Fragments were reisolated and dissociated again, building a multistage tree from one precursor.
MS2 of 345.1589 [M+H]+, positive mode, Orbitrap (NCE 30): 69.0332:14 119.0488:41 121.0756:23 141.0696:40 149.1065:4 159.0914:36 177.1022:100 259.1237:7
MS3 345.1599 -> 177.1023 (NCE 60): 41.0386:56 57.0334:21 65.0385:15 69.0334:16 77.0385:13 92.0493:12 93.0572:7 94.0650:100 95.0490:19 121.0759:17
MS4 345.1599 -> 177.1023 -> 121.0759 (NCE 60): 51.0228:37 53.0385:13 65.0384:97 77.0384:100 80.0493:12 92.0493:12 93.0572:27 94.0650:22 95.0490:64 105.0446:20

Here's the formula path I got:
C22H21N2O2+ -(C12H8O)-> C10H13N2O+ -(C3H4O)-> C7H9N2+
Question: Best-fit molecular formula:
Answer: C22H20N2O2
Question: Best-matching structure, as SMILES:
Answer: CC1CN(C(=O)Cc2cccc3ccccc23)c2ccccc2NC1=O
